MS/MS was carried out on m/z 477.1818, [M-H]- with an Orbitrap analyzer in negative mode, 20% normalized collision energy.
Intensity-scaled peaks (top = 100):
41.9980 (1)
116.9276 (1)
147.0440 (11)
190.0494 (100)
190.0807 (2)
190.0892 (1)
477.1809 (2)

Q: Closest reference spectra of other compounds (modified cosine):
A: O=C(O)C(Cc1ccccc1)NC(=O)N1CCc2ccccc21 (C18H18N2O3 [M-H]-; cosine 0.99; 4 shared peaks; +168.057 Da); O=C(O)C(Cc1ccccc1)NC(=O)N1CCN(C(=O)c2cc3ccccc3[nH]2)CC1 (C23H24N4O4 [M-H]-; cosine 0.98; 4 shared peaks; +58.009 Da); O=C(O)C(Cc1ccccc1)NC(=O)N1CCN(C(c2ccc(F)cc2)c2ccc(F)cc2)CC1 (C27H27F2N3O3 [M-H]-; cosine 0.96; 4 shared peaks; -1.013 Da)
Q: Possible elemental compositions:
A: C16H29F3N4O9 (+0.9 ppm), C17H25F3N8O5 (-1.9 ppm), C18H34F3N2O5PS (+2.6 ppm), C27H27FN2O5 (-2.8 ppm), C21H34O10S (+3.8 ppm); 137 CHNOPSFCl formulas within 5 ppm
Q: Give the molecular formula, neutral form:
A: C27H27FN2O5
Q: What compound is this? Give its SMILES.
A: COc1cc2c(cc1OC)C(c1ccc(F)cc1)N(C(=O)NC(Cc1ccccc1)C(=O)O)CC2
